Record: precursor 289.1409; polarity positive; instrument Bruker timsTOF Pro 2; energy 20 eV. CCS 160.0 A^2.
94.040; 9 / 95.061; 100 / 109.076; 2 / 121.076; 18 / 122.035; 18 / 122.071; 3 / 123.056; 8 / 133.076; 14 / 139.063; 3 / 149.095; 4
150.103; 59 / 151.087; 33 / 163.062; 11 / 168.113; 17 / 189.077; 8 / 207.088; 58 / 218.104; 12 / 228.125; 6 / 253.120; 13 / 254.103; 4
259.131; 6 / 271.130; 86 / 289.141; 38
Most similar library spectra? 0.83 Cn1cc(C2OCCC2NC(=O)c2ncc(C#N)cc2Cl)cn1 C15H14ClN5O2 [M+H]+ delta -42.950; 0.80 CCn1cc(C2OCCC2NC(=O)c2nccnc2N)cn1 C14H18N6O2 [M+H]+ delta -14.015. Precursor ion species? [M+H]+. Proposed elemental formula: C13H16N6O2. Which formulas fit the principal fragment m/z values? 271.130 C13H15N6O+; 207.088 C9H11N4O2+; 151.087 C8H11N2O+; 150.103 C8H12N3+; 95.061 C5H7N2+. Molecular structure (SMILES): Cn1cc(C2OCCC2NC(=O)c2nccnc2N)cn1. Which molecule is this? 3-amino-N-[(2R,3S)-2-(1-methyl-1H-pyrazol-4-yl)oxolan-3-yl]pyrazine-2-carboxamide.
